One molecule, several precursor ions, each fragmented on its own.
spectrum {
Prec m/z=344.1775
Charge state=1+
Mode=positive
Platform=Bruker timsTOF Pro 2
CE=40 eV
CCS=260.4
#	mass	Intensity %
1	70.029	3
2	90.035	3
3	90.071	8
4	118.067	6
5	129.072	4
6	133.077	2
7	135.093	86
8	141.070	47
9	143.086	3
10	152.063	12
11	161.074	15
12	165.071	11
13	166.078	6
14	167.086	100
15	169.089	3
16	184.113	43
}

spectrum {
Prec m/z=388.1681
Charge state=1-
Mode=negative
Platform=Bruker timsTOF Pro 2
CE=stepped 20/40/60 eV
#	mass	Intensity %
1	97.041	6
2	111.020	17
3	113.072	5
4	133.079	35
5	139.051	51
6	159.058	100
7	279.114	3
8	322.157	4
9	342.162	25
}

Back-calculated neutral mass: 343.1702 from 344.1775 as [M+H]+, 343.1699 from 388.1681 as [M+HCOO]-.
Neutral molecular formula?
C19H22FN3O2
Fragment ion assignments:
from the [M+H]+ precursor, 184.113 C13H14N+; 161.074 C6H10FN2O2+; 152.063 C7H7FN3+; 141.070 C11H9+; 135.093 C5H12FN2O+
Compound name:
N-(2-fluoroethyl)-2-({[(1R,2S)-2-(naphthalen-2-yl)cyclopropyl]carbamoyl}amino)propanamide
SMILES:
C(F)CNC(=O)C(C)NC(=O)NC1CC1c1ccc2ccccc2c1
